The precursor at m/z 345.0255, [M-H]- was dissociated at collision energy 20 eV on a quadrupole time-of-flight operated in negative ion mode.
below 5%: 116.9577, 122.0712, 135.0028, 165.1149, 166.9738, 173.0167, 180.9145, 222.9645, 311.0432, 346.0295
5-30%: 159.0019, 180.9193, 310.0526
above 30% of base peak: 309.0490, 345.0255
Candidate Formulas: C12H15ClN4O2S2 (+0.8 ppm), C8H16FN4O4PS2 (-2.0 ppm), C17H9ClF2N2O2 (+2.1 ppm), C11H11ClF4N2O4 (-4.5 ppm), C20H5F3N2O (-7.6 ppm); 140 CHNOPSFCl formulas within 10 ppm
Formula: C12H15ClN4O2S2
Fragments: 309.0490 C12H13N4O2S2-; 180.9193 C4H2ClO2S2-; 116.9577 C4H2ClS-
Smiles: CN1CCN(S(=O)(=O)c2ccc(Cl)s2)CC1c1ncc[nH]1
